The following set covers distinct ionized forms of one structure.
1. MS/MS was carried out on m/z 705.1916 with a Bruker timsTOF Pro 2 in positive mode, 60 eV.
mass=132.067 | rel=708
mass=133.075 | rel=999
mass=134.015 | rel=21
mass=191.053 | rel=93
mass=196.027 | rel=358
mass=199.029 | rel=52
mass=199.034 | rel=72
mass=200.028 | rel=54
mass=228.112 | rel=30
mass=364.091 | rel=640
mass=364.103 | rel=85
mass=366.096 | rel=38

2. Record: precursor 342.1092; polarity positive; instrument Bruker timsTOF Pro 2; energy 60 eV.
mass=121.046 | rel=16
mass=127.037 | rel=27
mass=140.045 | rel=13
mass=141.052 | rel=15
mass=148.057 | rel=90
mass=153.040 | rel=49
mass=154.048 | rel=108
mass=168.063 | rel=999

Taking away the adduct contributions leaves 341.1012 from 705.1916 as [2M+Na]+; 341.1019 from 342.1092 as [M+H]+.
1. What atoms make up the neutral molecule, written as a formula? C15H17F2N3O2S
2. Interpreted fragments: from the [M+H]+ precursor, 168.063 C9H8F2N+, 154.048 C8H6F2N+
3. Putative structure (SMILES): CCn1cc(S(=O)(=O)N2CCCc3cc(F)cc(F)c32)nc1C
4. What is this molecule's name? 1-[(1-ethyl-2-methyl-1H-imidazol-4-yl)sulfonyl]-6,8-difluoro-1,2,3,4-tetrahydroquinoline
